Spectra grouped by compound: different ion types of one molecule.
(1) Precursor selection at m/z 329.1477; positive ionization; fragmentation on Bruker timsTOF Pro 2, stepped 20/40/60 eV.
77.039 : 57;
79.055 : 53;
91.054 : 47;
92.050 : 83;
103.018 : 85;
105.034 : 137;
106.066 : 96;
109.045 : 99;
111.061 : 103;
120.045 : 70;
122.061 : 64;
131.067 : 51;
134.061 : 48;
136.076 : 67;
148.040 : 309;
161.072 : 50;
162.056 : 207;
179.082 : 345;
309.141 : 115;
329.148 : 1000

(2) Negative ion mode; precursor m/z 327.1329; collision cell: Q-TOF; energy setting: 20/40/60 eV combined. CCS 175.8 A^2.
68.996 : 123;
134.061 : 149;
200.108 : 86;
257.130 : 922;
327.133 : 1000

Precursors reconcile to 328.1404 from 329.1477 as [M+H]+, 328.1402 from 327.1329 as [M-H]-.
Determine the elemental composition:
C16H19F3N2O2
What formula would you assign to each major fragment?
from the [M-H]- precursor, 257.130 C15H17N2O2-; 200.108 C13H14NO-; 134.061 C8H8NO-; 68.996 CF3-
Write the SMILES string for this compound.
CNC(=O)c1cccc(C(=O)NC2(C(F)(F)F)CCCCC2)c1
